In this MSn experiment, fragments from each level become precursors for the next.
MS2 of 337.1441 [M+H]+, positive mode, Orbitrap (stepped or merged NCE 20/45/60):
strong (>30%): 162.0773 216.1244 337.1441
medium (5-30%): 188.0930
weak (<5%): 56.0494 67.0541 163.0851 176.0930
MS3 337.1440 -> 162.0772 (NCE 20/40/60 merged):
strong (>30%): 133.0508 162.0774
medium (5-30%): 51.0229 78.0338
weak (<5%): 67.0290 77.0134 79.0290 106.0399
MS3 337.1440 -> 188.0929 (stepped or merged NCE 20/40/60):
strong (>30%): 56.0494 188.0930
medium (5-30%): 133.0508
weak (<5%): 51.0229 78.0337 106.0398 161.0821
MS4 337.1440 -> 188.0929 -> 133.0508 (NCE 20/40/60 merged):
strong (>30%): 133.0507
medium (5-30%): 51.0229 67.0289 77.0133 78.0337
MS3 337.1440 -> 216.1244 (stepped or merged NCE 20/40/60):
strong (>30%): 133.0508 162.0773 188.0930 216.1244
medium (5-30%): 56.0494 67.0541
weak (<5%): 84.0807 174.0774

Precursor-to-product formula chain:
C14H21N6O2S+ -(C7H13NO2S)-> C7H8N5+
C14H21N6O2S+ -(C5H11NO2S)-> C9H10N5+ -(C3H5N)-> C6H5N4+
C14H21N6O2S+ -(C3H7NO2S)-> C11H14N5+
Question: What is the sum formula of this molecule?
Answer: C14H20N6O2S
Question: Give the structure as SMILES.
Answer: N1(c2ncnc3c2cnn3C)CCC(NS(=O)(=O)C2CC2)CC1
Question: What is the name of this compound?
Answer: N-(1-{1-methyl-1H-pyrazolo[3,4-d]pyrimidin-4-yl}piperidin-4-yl)cyclopropanesulfonamide
